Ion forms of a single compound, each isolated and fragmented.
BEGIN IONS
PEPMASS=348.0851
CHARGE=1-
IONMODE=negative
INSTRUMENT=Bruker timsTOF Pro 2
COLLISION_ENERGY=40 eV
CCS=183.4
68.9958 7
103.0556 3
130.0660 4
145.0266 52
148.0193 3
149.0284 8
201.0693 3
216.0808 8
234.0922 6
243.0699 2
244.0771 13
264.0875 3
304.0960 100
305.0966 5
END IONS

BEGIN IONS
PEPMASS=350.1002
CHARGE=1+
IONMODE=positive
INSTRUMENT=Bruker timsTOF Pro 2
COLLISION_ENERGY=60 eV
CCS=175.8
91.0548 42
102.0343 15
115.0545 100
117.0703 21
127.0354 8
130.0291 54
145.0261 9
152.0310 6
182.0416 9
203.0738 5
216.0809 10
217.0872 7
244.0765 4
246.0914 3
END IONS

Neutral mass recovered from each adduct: 349.0924 from 348.0851 as [M-H]-; 349.0929 from 350.1002 as [M+H]+.
formula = C18H14F3NO3
fragments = from the [M-H]- precursor, 304.0960 C17H13F3NO-; 244.0771 C17H10NO-; 216.0808 C16H10N-; 149.0284 C8H4FNO-; 145.0266 C7H4F3-
smiles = O=C(O)c1ccc2c(c1)CN(C(=O)c1ccccc1C(F)(F)F)CC2
name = 2-[2-(trifluoromethyl)benzoyl]-1,2,3,4-tetrahydroisoquinoline-7-carboxylic acid
